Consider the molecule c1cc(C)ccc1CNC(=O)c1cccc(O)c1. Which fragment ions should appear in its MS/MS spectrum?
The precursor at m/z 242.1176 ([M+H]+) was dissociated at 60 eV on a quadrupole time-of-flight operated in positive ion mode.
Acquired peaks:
strong (>30%): 77.0386 [C6H5+] 79.0541 [C6H7+] 103.0546 [C8H7+] 105.0704 [C8H9+]
weak (<5%): 65.0392 [C5H5+] 93.0339 [C6H5O+]
CCS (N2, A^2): 159.3
